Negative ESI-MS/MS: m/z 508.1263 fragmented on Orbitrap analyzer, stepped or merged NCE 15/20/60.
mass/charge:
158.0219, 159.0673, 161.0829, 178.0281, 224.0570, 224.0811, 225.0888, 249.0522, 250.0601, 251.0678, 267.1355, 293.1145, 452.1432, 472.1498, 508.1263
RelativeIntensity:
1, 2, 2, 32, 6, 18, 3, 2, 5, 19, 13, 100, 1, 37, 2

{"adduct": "[M+Cl]-", "formula": "C22H19F4N7O", "precursor_ion": "C22H19ClF4N7O-", "fragments": "472.1498 C22H18F4N7O-, 267.1355 C14H15N6-", "class": "Organoheterocyclic compounds > Azoles > Pyrazoles", "groups": "urea, benzene ring, pyrazole, pyrimidine, trifluoromethyl, aryl fluoride", "smiles": "CC(C)n1nc(-c2ccc(NC(=O)Nc3cc(C(F)(F)F)ccc3F)cc2)c2c(N)ncnc21", "name": "AD80"}
